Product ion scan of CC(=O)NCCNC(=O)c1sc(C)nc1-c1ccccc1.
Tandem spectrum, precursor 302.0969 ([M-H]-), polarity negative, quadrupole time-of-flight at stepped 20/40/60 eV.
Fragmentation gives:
big peaks [over 30%]: m/z 133.0124
mid-size peaks [5 to 30%]: m/z 174.0390 [C10H8NS-]	127.0517 [C5H7N2O2-]
CCS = 174.7
